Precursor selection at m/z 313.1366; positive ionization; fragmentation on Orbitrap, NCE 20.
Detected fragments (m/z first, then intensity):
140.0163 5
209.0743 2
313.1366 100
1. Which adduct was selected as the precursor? [M+H]+
2. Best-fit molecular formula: C18H20N2OS
3. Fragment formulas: 140.0163 C6H6NOS+
4. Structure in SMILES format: Cc1nc(C)c(C(=O)N2CC3(CC(c4ccccc4)C3)C2)s1
